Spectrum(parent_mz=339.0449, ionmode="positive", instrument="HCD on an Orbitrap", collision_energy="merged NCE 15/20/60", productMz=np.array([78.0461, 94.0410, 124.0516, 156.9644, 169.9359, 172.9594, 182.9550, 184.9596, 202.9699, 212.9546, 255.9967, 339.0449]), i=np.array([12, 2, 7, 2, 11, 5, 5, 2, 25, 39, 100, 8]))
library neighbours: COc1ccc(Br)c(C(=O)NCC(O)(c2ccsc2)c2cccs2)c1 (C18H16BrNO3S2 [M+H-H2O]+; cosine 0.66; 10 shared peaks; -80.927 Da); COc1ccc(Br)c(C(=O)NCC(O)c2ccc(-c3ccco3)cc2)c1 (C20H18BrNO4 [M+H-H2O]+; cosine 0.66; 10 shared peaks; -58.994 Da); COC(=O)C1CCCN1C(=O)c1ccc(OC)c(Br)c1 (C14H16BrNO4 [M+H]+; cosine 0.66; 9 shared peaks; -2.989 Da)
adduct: [M+H]+
formula: C13H15BrN4O2
smiles: COc1cc(Br)cc(C(=O)NCCn2cnnc2C)c1
